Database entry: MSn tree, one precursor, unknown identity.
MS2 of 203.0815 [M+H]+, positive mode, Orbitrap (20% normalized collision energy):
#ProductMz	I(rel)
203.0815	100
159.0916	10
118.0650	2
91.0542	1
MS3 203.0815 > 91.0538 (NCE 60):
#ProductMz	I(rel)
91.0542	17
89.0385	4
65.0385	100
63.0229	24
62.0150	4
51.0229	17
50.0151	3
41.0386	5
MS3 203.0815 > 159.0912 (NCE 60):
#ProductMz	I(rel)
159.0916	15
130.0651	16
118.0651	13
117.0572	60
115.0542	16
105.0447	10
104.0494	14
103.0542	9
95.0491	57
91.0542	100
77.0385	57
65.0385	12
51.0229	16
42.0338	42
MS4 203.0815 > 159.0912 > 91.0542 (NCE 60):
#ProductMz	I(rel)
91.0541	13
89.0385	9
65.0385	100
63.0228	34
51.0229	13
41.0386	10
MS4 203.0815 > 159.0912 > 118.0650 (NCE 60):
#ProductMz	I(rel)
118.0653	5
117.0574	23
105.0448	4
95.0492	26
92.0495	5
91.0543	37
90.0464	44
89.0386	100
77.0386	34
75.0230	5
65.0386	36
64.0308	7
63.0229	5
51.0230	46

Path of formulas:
C11H11N2O2+ -(CO2)-> C10H11N2+ -(C2H3N)-> C8H8N+
1. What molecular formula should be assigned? C11H10N2O2
2. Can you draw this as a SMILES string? n1(-c2ccc(C(=O)O)cc2)nccc1C
